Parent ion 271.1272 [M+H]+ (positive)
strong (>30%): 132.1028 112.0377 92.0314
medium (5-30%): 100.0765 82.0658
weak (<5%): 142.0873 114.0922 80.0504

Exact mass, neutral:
270.1191
Candidate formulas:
C10H17F3N2O3 (+2.9 ppm), C15H20ClFO (+4.6 ppm), C11H24FO2PS (-7.2 ppm), C18H16F2 (-7.7 ppm); 21 CHNOPSFCl formulas within 10 ppm
Which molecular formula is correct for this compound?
C10H17F3N2O3
Which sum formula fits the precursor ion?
C10H18F3N2O3+
Identify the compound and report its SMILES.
COC1CC(CO)N(C(=O)CNCC(F)(F)F)C1
Compound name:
1-[(2S,4R)-2-(hydroxymethyl)-4-methoxypyrrolidin-1-yl]-2-[(2,2,2-trifluoroethyl)amino]ethan-1-one
Instrument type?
Bruker timsTOF Pro 2
Collision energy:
40 eV
Collision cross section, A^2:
153.5
